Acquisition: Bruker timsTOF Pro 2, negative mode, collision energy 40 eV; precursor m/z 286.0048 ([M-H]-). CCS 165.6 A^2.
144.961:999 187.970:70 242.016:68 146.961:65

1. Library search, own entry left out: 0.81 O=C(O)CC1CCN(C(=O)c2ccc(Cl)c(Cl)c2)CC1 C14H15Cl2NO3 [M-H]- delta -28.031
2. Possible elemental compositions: C12H11Cl2NO3 (+1.7 ppm), C7H4F2N7O2P (-4.0 ppm), C6H12Cl2N5O2P (+5.3 ppm), C12H6N3O4P (+8.7 ppm), C8H15ClNO4PS (-9.5 ppm); 46 CHNOPSFCl formulas within 10 ppm
3. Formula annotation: C12H11Cl2NO3
4. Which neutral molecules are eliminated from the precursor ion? CO2 (carbon dioxide) to 242.016
5. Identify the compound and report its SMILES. O=C(O)C1CCN(C(=O)c2ccc(Cl)c(Cl)c2)C1
